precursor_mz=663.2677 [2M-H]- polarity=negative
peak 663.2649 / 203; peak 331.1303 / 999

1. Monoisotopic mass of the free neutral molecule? 332.1372
2. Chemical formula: C17H20N2O5
3. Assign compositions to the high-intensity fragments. 331.1303 C17H19N2O5-
4. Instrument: Bruker timsTOF Pro 2
5. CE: 20 eV
6. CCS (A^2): 253.1
